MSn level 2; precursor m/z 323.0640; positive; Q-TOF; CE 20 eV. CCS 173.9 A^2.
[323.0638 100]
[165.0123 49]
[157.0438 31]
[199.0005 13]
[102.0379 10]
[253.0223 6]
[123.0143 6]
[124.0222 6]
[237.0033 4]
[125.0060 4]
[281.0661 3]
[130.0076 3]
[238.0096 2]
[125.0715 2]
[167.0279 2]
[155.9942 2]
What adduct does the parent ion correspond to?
[M+H]+
Exact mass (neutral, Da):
322.0558
Chemical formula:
C13H14N4O2S2
MS2 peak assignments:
253.0223 C9H9N4OS2+, 199.0005 C7H7N2OS2+, 165.0123 C7H5N2OS+, 157.0438 C6H9N2OS+
What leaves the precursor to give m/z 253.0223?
C4H6O
Output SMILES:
Cc1ccsc1-c1nnc(SCc2noc(C(C)C)n2)o1
